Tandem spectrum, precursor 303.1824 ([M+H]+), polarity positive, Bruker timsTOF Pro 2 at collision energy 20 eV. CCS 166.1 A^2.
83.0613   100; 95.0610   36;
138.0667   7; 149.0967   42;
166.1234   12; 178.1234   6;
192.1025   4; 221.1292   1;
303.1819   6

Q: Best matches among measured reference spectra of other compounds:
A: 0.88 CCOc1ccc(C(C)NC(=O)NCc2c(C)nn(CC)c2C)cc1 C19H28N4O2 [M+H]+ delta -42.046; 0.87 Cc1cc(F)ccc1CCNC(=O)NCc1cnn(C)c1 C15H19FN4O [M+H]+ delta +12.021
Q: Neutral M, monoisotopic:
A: 302.1743
Q: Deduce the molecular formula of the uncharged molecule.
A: C16H22N4O2
Q: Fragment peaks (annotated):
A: 149.0967 C10H13O+; 95.0610 C5H7N2+; 83.0613 C4H7N2+
Q: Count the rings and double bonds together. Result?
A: 8
Q: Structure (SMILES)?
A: COc1cc(CCNC(=O)NCc2cnn(C)c2)ccc1C
Q: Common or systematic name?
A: 1-[2-(3-methoxy-4-methylphenyl)ethyl]-3-[(1-methyl-1H-pyrazol-4-yl)methyl]urea
